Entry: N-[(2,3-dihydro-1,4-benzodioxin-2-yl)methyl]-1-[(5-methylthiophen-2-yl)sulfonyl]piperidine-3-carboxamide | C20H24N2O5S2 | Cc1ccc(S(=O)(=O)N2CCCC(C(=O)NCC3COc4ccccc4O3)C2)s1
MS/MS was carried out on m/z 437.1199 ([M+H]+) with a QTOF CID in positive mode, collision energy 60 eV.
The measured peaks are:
strong (>30%): 113.0059 160.9732
medium (5-30%): 82.0651 84.0810 85.0106 97.0109 162.9691 192.0848
weak (<5%): 91.0546 111.0266 121.0290 137.0419
Collision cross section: 194.9
